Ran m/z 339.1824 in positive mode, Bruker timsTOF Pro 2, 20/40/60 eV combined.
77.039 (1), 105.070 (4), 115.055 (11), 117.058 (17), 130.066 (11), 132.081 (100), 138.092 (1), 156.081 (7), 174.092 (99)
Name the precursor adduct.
[M+H]+
Molecule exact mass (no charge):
338.1743
What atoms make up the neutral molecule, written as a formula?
C19H22N4O2
Formula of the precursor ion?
C19H23N4O2+
What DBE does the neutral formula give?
11
Which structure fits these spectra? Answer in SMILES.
C#CCCC1(CCC(=O)NC2CCN(C(C)=O)c3ccccc32)N=N1
